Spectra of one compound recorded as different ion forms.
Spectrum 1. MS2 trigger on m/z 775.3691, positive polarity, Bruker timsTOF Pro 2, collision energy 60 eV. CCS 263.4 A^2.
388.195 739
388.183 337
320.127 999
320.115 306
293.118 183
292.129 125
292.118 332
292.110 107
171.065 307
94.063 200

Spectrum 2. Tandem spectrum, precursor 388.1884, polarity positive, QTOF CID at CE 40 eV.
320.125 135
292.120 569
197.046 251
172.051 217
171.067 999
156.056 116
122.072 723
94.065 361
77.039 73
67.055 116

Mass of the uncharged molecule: 387.1809 from 775.3691 as [2M+H]+; 387.1811 from 388.1884 as [M+H]+.
Neutral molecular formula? C21H21N7O. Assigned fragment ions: from the [2M+H]+ precursor, 320.127 C16H14N7O+, 292.129 C15H14N7+, 171.065 C9H7N4+. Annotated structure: c1cnc2cc(-c3noc(C4CCc5nnn(C6CCCC6)c5C4)n3)ccc2n1.
